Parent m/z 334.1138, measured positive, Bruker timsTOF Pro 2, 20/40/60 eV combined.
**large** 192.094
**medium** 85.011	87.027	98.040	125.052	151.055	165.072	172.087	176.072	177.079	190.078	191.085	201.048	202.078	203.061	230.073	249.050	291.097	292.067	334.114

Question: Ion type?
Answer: [M+H]+
Question: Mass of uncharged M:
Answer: 333.1060
Question: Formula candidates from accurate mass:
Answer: C11H19ClF3N3O3 (-0.5 ppm), C15H16FN5OS (+1.7 ppm), C11H25Cl2N3O2S (+6.2 ppm); 65 CHNOPSFCl formulas within 10 ppm
Question: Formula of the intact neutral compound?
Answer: C15H16FN5OS
Question: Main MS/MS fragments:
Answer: 292.067 C12H11FN5OS+; 87.027 C4H7S+; 85.011 C4H5S+
Question: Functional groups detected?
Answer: amide; thioether; benzene ring; aryl fluoride
Question: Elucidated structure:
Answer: C=CCSCC(=O)Nc1cc(-n2nnnc2C2CC2)ccc1F
